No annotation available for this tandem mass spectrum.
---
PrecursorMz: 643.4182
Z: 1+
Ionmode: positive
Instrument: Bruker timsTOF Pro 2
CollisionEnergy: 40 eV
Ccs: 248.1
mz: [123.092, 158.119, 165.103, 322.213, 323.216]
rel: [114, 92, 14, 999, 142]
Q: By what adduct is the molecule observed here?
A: [2M+H]+
Q: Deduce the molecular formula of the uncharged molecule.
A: C17H27N3O3
Q: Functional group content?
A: ester; amide; methoxy; piperidine; pyrazole
Q: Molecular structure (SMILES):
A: COC(=O)CC1CCN(C(=O)CC(C)c2c(C)n[nH]c2C)CC1
Q: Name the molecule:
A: methyl 2-{1-[3-(3,5-dimethyl-1H-pyrazol-4-yl)butanoyl]piperidin-4-yl}acetate
